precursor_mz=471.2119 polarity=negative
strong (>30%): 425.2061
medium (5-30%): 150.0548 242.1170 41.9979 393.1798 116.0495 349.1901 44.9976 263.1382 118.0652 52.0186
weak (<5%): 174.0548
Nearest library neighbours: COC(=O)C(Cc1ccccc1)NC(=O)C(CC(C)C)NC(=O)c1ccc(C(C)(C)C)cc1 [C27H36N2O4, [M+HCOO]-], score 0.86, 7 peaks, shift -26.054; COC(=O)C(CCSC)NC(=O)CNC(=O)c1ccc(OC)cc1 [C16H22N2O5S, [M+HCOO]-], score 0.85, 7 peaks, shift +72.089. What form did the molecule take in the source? [M+HCOO]-. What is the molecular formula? C24H30N2O5. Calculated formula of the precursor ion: C25H31N2O7-. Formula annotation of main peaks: 425.2061 C24H29N2O5-, 242.1170 C15H16NO2-, 150.0548 C8H8NO2-. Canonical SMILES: COC(=O)C(Cc1ccccc1)NC(=O)C(CC(C)C)NC(=O)c1ccc(OC)cc1. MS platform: Orbitrap ID-X. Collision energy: stepped or merged NCE 15/20/60.
